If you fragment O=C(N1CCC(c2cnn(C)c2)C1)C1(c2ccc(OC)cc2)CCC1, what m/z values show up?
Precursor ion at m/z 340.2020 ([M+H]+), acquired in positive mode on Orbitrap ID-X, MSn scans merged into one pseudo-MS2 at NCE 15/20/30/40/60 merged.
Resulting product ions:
91.0540 (I=22) 121.0645 (I=14) 133.0646 (I=70) 135.0801 (I=14) 147.0803 (I=40) 161.0960 (I=53) 189.0910 (I=26) 340.2017 (I=100)
